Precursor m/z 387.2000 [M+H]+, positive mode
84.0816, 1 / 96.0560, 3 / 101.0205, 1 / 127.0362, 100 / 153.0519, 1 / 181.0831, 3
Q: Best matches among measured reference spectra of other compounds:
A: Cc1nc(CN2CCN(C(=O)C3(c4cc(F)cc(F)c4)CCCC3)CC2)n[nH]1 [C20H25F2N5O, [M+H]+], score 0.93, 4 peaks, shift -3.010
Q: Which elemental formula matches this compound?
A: C21H24F2N4O
Q: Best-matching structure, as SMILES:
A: O=C(N1CCC(Nc2cccnn2)CC1)C1(c2ccc(F)cc2F)CCCC1
Q: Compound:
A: N-{1-[1-(2,4-difluorophenyl)cyclopentanecarbonyl]piperidin-4-yl}pyridazin-3-amine
Q: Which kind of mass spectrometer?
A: Bruker timsTOF Pro 2
Q: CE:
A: 60 eV
Q: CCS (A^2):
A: 184.1
